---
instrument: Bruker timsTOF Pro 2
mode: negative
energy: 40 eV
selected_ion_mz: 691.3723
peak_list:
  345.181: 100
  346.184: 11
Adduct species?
[2M-H]-
Formula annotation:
C19H26N2O4
Identify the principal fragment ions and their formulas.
345.181 C19H25N2O4-
Q: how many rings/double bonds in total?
8
Top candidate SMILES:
Cc1cc(C)cc(OCC(=O)N2CCN(C(C(=O)O)C3CC3)CC2)c1
